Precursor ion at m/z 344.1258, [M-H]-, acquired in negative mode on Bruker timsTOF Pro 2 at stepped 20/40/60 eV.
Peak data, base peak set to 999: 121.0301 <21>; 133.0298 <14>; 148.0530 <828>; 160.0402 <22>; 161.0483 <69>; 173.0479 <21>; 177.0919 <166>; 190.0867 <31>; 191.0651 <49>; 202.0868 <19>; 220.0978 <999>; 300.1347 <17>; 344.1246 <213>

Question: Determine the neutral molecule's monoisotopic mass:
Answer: 345.1325
Question: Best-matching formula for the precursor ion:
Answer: C17H18N3O5-
Question: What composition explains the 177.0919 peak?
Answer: C11H13O2-
Question: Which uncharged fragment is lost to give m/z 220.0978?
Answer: C5H4N2O2
Question: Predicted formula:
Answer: C17H19N3O5
Question: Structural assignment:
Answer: CCOc1ccc2c(c1)CC(C(=O)Nc1ccn(CC(=O)O)n1)CO2
